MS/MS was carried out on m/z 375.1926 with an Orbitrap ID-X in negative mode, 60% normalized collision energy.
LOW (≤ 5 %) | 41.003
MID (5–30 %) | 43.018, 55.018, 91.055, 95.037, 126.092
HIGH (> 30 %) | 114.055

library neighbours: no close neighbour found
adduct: [M-H]-
neutral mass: 376.1998
formula: C20H28N2O5
fragments: 126.092 C7H12NO-; 114.055 C5H8NO2-; 95.037 C5H5NO-; 91.055 C7H7-; 55.018 C3H3O-; 43.018 C2H3O-; 41.003 C2HO-
class: Amino acids, peptides, and analogues
name: enalapril
smiles: CCOC(=O)C(CCc1ccccc1)NC(C)C(=O)N1CCCC1C(=O)O
